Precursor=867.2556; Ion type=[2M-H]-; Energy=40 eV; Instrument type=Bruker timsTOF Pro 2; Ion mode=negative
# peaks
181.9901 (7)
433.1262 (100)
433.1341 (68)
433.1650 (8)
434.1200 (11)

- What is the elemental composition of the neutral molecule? C21H23FN2O5S
